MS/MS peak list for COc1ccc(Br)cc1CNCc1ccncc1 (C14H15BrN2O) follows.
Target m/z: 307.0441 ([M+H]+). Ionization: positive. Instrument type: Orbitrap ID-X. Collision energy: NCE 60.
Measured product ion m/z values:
80.0493   2
89.0384   9
90.0462   39
91.0541   7
92.0619   19
120.0568   5
168.9646   100
170.9803   5
186.9752   6
196.9707   10
198.9751   13
